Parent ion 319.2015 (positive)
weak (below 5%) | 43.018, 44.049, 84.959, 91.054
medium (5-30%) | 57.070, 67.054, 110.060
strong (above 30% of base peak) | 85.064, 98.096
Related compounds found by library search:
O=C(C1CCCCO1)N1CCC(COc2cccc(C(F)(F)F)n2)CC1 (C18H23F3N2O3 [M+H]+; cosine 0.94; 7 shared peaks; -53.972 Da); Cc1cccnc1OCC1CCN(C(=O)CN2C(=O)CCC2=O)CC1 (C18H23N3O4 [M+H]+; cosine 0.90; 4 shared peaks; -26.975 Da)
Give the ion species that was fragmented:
[M+H]+
Formulas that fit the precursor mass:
C18H26N2O3 (-0.4 ppm), C11H26N8OS (-2.5 ppm), C12H27N6O2P (+2.9 ppm), C13H26F4N2O2 (+3.7 ppm); 9 CHNOPSFCl formulas within 5 ppm
Formula:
C18H26N2O3
Assign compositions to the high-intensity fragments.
110.060 C6H8NO+; 98.096 C6H12N+; 85.064 C5H9O+; 67.054 C5H7+; 57.070 C4H9+
Functional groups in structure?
amide, pyridine, piperidine
Exam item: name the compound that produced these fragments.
3-methyl-4-{[1-(oxane-2-carbonyl)piperidin-4-yl]methoxy}pyridine
Suggested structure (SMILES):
Cc1cnccc1OCC1CCN(C(=O)C2CCCCO2)CC1
Instrument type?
Orbitrap ID-X
Collision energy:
NCE 60%
